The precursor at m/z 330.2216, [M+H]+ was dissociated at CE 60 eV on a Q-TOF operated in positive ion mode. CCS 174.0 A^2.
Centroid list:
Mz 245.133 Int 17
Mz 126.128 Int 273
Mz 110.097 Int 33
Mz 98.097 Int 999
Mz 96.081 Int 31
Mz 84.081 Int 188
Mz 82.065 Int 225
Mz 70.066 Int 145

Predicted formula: C16H31N3O2S. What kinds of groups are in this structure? tertiary amine; sulfonamide; piperidine; pyrrolidine. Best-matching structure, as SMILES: O=S(=O)(C1CCN(CCCN2CCCCC2)C1)N1CCCC1.
